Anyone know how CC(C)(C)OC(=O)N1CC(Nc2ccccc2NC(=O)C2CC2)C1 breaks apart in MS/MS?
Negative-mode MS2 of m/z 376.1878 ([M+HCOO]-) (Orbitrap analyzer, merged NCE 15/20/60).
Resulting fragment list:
# major
256.1079 / 330.1811 [C18H24N3O3-]
# moderate
41.9982 [CNO-] / 44.9978 [CHO2-] / 117.0459 [C7H5N2-] / 133.0409 [C7H5N2O-]
# minor
157.0772 [C10H9N2-] / 180.0695
